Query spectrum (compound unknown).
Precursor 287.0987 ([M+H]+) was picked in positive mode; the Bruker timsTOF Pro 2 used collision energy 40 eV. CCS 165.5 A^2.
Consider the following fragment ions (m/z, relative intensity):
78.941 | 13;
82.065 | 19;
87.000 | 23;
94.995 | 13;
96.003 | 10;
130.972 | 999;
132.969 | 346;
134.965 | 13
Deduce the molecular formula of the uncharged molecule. C13H19ClN2OS
2D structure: CCNC(=O)C1CCN(Cc2ccc(Cl)s2)CC1
